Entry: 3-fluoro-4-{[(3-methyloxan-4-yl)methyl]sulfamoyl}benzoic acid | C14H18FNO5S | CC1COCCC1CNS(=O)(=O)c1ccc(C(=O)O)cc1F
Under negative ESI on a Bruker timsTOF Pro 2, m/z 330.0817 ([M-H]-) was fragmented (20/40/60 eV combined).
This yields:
266.0857;100.0%
286.0915;89.3%
139.9933;63.8%
330.0810;44.3%
89.0262;43.5%
202.1236;31.9%
76.0310;12.3%
88.0182;8.1%
190.0541;2.6%
90.0339;2.1%
Ion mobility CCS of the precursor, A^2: 177.9
